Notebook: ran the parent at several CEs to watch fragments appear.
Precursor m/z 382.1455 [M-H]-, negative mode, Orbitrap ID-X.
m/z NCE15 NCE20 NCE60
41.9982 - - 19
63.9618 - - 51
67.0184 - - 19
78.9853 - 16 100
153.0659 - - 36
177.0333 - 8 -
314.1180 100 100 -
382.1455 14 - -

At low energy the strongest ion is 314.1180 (C13H20N3O4S-), but at high energy 78.9853 (CH3O2S-) outgrows it.
For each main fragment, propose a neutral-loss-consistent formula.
314.1180 C13H20N3O4S-; 78.9853 CH3O2S-; 67.0184 C4H3O-; 63.9618 O2S-; 41.9982 CNO-
Best-fit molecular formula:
C17H25N3O5S
Connectivity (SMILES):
O=C(NCCN1CCS(=O)(=O)CC1)C1CCCCN1C(=O)c1ccco1
